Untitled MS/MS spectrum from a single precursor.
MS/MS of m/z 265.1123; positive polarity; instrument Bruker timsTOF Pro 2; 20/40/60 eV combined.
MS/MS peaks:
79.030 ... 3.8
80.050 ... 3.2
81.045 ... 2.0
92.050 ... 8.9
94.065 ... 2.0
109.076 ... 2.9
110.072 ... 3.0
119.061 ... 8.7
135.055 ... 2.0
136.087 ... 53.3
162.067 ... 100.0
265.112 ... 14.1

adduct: [M+H]+
formula: C12H16N4OS
smiles: O=C(NCC1CSC1)Nc1ccc(C2CC2)nn1
